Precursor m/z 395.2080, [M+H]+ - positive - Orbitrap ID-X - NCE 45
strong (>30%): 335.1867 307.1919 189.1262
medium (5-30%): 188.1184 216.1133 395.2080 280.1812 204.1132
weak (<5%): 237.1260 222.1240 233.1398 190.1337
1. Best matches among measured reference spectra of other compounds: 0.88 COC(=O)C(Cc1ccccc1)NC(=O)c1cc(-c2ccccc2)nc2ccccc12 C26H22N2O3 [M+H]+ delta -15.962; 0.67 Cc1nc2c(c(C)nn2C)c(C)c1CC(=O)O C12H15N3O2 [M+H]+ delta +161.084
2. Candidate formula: C22H26N4O3
3. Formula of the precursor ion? C22H27N4O3+
4. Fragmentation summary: 335.1867 C20H23N4O+, 307.1919 C19H23N4+, 188.1184 C11H14N3+
5. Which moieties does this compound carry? ester; amide; methoxy; benzene ring; pyridine; pyrazole
6. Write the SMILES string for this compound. COC(=O)C(Cc1ccccc1)NC(=O)c1cc(C(C)C)nc2c1c(C)nn2C
7. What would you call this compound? EiM08-20278
